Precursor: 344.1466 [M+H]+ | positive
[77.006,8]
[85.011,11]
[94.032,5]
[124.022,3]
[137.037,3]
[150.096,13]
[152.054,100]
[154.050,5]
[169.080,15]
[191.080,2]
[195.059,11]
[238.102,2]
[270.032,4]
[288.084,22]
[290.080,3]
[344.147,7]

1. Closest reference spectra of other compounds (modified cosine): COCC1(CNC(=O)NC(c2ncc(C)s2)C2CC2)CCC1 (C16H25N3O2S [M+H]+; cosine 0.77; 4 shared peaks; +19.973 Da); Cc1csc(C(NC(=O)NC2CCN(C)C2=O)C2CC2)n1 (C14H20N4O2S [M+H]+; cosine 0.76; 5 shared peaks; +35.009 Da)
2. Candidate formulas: C15H25N3O2S2 (+1.5 ppm), C10H20F3N7OS (-2.6 ppm), C14H27ClFNO3S (+2.6 ppm), C13H22N5O4P (-4.7 ppm), C10H23F2N7S2 (-9.1 ppm); 55 CHNOPSFCl formulas within 10 ppm
3. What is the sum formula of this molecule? C15H25N3O2S2
4. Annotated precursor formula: C15H26N3O2S2+
5. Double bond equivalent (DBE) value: 5
6. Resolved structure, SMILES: CC(NC(=O)NCCS(=O)C(C)(C)C)c1csc(C2CC2)n1
7. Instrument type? Bruker timsTOF Pro 2
8. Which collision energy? stepped 20/40/60 eV
9. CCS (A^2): 180.2
